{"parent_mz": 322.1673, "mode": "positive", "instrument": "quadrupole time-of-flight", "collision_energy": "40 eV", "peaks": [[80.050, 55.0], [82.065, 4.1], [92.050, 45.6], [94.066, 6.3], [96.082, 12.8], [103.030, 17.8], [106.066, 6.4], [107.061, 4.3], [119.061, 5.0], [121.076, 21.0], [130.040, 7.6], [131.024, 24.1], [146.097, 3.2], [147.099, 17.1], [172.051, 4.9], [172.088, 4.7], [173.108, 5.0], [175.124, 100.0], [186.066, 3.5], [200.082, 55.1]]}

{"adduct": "[M+H]+", "formula": "C18H19N5O", "groups": "amide, tertiary amine, nitrile, pyridine, piperidine", "smiles": "N#Cc1ccnc(C(=O)NC2CCN(Cc3ccncc3)CC2)c1"}
